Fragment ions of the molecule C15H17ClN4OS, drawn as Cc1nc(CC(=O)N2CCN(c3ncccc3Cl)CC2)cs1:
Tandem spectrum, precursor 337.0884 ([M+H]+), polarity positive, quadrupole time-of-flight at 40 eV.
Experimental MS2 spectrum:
70.9952,"14"
112.0218,"100"
129.0214,"2"
139.0331,"2"
140.0167,"73"
155.0374,"100"
183.0572,"4"
198.0795,"20"
CCS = 180.2
